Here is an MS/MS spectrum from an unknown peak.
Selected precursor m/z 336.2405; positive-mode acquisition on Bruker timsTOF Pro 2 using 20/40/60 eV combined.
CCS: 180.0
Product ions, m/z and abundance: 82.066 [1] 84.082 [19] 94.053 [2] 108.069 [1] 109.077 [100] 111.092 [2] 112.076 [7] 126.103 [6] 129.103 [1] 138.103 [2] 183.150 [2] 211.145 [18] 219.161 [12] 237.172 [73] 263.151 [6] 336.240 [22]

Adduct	[M+H]+
Neutral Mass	335.2321
Precursor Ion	C17H30N5O2+
Fragments	237.172 C12H21N4O+; 219.161 C12H19N4+; 211.145 C11H19N2O2+; 109.077 C6H9N2+; 84.082 C5H10N+
Diagnostic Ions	84.082 = tetrahydropyridinium (piperidine type)
Formula	C17H29N5O2
Rdbe	6
Groups	amide; urea; piperidine; pyrazole
Smiles	O=C(NCc1cc(CC)n[nH]1)C1CCCN(C(=O)NCC(C)C)C1
Name	N3-[(3-ethyl-1H-pyrazol-5-yl)methyl]-N1-(2-methylpropyl)piperidine-1,3-dicarboxamide
